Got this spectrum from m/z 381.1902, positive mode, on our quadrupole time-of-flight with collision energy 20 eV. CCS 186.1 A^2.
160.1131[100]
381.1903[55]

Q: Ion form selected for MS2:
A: [M+H]+
Q: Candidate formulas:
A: C14H29N4O6P (+1.2 ppm), C19H23F3N4O (+1.4 ppm), C19H26F2N4S (-4.5 ppm), C19H29N2O4P (-9.4 ppm); 71 CHNOPSFCl formulas within 10 ppm
Q: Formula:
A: C19H23F3N4O
Q: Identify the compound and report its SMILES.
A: CC1CCc2ccccc2N1CCC(=O)NCc1cn(C)nc1C(F)(F)F
